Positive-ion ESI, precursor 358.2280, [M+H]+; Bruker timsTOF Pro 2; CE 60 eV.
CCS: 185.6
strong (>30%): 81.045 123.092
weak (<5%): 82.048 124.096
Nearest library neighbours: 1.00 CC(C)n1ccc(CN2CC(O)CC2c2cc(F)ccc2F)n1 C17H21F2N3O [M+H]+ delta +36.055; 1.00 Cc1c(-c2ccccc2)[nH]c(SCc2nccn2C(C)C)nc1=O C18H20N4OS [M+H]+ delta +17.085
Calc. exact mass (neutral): 357.2198
Formula: C16H31N5O2S
Elemental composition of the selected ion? C16H32N5O2S+
Does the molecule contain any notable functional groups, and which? tertiary amine, sulfonamide, pyrazole
Output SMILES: CCCn1cc(CN2CCCN(S(=O)(=O)N(C)C(C)C)CC2)cn1
